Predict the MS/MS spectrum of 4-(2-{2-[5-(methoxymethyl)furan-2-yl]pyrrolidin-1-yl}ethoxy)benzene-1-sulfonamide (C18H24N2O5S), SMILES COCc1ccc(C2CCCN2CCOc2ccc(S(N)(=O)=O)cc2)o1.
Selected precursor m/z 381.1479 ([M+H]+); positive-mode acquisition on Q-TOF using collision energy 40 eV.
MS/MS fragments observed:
strong (>30%): 105.071 [C8H9+] 107.050 [C7H7O+] 212.038 [C9H10NO3S+]
medium (5-30%): 77.039 [C6H5+] 79.055 [C6H7+] 133.065 [C9H9O+] 148.076 [C9H10NO+] 165.092 [C10H13O2+]
